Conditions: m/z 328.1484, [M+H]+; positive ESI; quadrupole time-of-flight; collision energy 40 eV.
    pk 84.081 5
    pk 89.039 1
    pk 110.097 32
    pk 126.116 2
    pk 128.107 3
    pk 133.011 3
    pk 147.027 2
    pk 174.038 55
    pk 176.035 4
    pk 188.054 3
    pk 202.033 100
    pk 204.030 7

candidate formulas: C18H21N3OS (+1.8 ppm), C14H27ClFNO2S (-7.3 ppm), C9H20F2N7O2P (+8.3 ppm); 42 CHNOPSFCl formulas within 10 ppm
formula: C18H21N3OS
fragments: 202.033 C11H8NOS+; 174.038 C10H8NS+; 110.097 C7H12N+; 84.081 C5H10N+
smiles: n1c(-c2ccc(C(=O)N3CC(N4CCCC4)C3)cc2)csc1C
